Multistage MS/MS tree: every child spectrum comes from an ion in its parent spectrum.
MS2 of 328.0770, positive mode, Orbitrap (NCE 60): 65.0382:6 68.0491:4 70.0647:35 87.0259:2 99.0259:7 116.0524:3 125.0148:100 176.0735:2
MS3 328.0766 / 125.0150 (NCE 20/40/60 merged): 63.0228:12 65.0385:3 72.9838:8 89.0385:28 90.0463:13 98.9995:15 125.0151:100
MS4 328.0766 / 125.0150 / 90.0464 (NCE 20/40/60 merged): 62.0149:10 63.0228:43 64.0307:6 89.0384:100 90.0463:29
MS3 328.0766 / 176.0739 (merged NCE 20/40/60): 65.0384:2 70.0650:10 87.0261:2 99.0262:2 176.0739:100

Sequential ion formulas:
C15H19ClNO3S+, minus C8H13NO3S gives C7H6Cl+, minus Cl gives C7H6+
C15H19ClNO3S+, minus C8H5ClO gives C7H14NO2S+
{"adduct": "[M+H]+", "formula": "C15H18ClNO3S", "smiles": "COC(=O)CSC1CCN(C(=O)Cc2ccccc2Cl)C1"}
